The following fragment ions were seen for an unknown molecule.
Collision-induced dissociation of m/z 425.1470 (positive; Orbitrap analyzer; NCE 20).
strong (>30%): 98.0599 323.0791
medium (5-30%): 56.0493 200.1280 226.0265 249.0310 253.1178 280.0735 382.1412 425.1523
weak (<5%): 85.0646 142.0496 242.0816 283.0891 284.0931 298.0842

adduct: [M+H]+
formula: C20H25ClN2O6
smiles: CCOc1cc(C2NC(=O)N(C)C(C)=C2C(=O)OCC2CCCO2)cc(Cl)c1O
